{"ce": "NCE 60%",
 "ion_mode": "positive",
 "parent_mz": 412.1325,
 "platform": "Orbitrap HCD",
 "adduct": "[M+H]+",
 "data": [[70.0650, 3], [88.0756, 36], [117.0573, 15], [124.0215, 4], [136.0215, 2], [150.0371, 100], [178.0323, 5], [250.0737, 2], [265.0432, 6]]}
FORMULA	C21H21N3O4S
SMILES	O=C(CN1C(=O)CSc2ccccc21)Nc1ccccc1C(=O)N1CCOCC1
